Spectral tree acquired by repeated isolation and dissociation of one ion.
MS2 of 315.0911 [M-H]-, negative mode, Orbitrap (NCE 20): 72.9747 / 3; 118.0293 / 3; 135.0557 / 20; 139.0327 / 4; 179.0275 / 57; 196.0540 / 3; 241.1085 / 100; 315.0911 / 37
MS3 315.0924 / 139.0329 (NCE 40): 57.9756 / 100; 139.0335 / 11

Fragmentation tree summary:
C15H15N4O2S-, minus C9H8N2O2 gives C6H7N2S-
What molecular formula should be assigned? C15H16N4O2S
2D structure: Cc1cc(C)nc(SCC(=O)NN=Cc2cccc(O)c2)n1
